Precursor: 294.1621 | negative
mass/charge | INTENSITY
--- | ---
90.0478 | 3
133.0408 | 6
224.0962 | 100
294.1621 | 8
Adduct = [M-H]-
Formula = C18H21N3O
Fragments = 224.0962 C14H12N2O-, 133.0408 C7H5N2O-
Smiles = Cc1cc(NC(=O)c2cccc(CN3CCCC3)c2)ccn1
Instrument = Bruker timsTOF Pro 2
Collision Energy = 40 eV
Ccs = 183.4
